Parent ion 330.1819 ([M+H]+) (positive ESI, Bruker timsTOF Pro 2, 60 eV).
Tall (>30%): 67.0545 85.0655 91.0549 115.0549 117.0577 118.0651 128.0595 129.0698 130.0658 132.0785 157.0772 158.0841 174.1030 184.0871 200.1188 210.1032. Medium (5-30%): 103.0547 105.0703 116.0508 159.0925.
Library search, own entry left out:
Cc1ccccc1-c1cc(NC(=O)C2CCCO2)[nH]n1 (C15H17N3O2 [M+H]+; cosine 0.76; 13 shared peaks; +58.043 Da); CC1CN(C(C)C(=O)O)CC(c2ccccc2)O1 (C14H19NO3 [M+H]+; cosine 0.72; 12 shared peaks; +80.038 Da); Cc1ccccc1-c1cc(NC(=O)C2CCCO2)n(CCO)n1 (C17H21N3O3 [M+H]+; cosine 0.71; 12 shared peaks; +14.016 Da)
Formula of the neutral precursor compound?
C18H23N3O3
Formula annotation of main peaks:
200.1188 C12H14N3+; 174.1030 C10H12N3+; 91.0549 C7H7+
Index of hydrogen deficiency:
9
Structure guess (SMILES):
Cc1ccccc1-c1cc(NC(=O)C(C)OCC2CCCO2)[nH]n1
